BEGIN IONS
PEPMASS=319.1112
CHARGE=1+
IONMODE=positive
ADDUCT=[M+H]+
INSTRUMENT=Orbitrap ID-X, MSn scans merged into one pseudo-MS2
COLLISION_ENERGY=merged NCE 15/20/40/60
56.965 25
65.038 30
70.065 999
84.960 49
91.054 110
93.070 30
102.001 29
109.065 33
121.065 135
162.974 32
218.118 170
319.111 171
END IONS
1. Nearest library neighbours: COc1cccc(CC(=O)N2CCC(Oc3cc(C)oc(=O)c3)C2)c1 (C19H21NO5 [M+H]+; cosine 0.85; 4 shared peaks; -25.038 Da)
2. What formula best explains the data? C16H18N2O3S
3. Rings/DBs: 9
4. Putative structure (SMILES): COc1ccccc1CC(=O)N1CCC(Oc2nccs2)C1
